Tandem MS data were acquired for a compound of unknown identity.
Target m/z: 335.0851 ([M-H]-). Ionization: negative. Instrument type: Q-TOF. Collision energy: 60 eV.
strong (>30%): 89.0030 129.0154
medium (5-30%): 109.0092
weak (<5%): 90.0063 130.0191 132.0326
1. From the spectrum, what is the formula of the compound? C16H14F2N2O4
2. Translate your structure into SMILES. c1(F)cc(F)cc(O)c1C(=O)Nc1ccc(N(C)C(=O)OC)cc1
